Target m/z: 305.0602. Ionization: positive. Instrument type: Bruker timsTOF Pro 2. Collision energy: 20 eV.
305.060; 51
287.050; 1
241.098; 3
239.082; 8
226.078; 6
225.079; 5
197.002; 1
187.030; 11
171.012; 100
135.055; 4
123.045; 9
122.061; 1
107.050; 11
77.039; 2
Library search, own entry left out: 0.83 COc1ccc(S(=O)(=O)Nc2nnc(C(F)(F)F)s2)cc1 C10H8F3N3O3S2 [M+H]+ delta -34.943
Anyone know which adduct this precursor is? [M+H]+
Chemical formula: C14H12N2O4S
Main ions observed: 171.012 C7H7O3S+, 135.055 C7H7N2O+, 107.050 C7H7O+
Hallmark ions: 77.039 = phenyl
Structure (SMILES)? COc1ccc(S(=O)(=O)Nc2noc3ccccc23)cc1
